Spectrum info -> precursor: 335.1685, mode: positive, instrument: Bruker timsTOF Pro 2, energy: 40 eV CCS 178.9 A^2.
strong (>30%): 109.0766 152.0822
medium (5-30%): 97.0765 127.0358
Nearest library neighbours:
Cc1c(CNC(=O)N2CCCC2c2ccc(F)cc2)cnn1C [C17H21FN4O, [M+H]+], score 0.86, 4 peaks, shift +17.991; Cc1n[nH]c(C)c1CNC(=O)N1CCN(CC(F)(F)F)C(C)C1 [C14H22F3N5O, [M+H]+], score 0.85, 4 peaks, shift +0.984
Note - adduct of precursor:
[M+H]+
Candidate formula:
C17H20F2N4O
Give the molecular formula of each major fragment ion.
152.0822 C7H10N3O+; 127.0358 C7H5F2+; 109.0766 C6H9N2+
In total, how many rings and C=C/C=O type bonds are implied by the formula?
9
Identify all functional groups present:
urea; benzene ring; pyrazole; aryl fluoride
Annotation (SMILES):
c1(C)c(CNC(=O)N(Cc2ccc(F)cc2F)C2CC2)cnn1C
Chemical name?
1-cyclopropyl-1-[(2,4-difluorophenyl)methyl]-3-[(1,5-dimethyl-1H-pyrazol-4-yl)methyl]urea
